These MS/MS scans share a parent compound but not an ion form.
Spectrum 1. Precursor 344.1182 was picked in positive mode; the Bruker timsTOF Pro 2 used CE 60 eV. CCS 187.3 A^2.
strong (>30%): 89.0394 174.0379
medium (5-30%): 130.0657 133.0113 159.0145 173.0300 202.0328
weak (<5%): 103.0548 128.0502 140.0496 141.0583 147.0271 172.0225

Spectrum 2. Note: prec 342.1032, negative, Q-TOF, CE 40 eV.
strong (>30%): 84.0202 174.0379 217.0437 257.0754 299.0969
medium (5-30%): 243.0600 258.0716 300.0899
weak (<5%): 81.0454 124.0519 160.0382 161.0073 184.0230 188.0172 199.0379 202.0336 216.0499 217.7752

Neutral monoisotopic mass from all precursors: 343.1109 from 344.1182 as [M+H]+, 343.1105 from 342.1032 as [M-H]-.
formula: C16H17N5O2S
fragments: from the [M-H]- precursor, 257.0754 C14H13N2OS-; 243.0600 C13H11N2OS-; 217.0437 C11H9N2OS-; 174.0379 C10H8NS-; 84.0202 C2H2N3O-
smiles: c1sc(C)nc1-c1ccc(C(=O)NCCCn2cn[nH]c2=O)cc1
